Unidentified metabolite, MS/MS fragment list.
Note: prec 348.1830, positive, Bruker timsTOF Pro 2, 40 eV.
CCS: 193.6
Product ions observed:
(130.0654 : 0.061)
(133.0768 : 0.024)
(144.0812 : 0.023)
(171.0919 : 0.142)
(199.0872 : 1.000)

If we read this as [M+H]+, the neutral should be 348.1830 - 1.0073 = 347.1757 Da.
We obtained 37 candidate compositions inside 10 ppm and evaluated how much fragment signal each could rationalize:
C17H22FN5O2 -0.1 ppm, 100%
C18H26N3O2P -1.6 ppm, 100%
C20H21N5O +3.2 ppm, 100%
Coverage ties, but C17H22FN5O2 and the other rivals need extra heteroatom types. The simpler C20H21N5O is right (+3.2 ppm; RDBE 13).
The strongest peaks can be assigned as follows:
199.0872 C12H11N2O+, loss of C8H11N3
171.0919 C11H11N2+, loss of C9H11N3O
130.0654 C9H8N+, loss of C11H14N4O
Explained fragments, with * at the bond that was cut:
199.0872 *C(=O)c1ccc(-n2nc(C)cc2C)cc1
171.0919 *c1ccc(-n2nc(C)cc2C)cc1
Formula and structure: C20H21N5O; Cc1cc(C)n(-c2ccc(C(=O)N3CCC(c4cnccn4)C3)cc2)n1
Any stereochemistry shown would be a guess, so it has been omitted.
